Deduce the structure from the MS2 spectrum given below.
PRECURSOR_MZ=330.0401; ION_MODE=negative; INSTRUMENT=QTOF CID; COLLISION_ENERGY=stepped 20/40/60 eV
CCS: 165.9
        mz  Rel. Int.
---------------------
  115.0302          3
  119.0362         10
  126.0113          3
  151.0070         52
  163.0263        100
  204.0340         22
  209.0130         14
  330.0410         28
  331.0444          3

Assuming [M-H]-, subtracting the adduct gives 330.0401 + 1.0073 = 331.0474 Da for the neutral.
89 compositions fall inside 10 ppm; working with C14H10ClN5O3 (+0.5 ppm; RDBE 12).
Product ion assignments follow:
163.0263 C6H3N4O2-, loss of C8H6ClNO
119.0362 C5H3N4-, loss of C9H6ClNO3
Bond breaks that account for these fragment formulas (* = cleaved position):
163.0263 *n1c(-c2ncccn2)noc1=O
The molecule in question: N-(2-chlorophenyl)-2-[5-oxo-3-(pyrimidin-2-yl)-4,5-dihydro-1,2,4-oxadiazol-4-yl]acetamide (C14H10ClN5O3), SMILES O=C(Cn1c(-c2ncccn2)noc1=O)Nc1ccccc1Cl.
